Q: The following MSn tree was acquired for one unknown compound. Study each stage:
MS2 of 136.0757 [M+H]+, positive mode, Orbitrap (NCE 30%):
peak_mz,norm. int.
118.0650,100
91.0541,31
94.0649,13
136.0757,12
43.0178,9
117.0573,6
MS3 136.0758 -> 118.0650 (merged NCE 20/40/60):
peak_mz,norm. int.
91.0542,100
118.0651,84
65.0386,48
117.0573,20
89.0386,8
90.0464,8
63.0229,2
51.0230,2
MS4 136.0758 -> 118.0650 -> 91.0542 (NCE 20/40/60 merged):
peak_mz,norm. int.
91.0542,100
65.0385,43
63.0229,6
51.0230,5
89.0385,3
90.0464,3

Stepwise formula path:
C8H10NO+ -(H2O)-> C8H8N+ -(CHN)-> C7H7+
Formula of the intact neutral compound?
C8H9NO
Suggested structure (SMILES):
CC(=O)c1ccccc1N
Which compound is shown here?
2'-Aminoacetophenone
